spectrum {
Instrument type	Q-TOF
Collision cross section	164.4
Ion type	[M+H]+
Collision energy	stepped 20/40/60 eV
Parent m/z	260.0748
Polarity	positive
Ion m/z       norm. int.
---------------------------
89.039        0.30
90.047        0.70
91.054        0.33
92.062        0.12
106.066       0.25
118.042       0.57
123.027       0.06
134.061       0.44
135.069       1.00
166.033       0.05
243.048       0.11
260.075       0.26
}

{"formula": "C14H13NO2S", "fragments": "135.069 C8H9NO+, 118.042 C8H6O+, 90.047 C7H6+", "diagnostic_ions": "91.054 = benzyl/tropylium", "groups": "amide, phenol, thioether, benzene ring", "smiles": "NC(=O)c1ccc(CSc2ccc(O)cc2)cc1"}
